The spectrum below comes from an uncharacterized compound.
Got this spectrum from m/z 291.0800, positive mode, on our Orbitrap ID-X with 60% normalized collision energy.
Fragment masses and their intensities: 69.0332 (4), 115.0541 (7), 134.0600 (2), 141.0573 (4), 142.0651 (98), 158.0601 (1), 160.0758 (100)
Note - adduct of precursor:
[M+H]+
Elemental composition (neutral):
C14H14N2O3S
Canonical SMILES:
c12ncccc1cccc2CS(=O)(=O)NC(=O)C1CC1
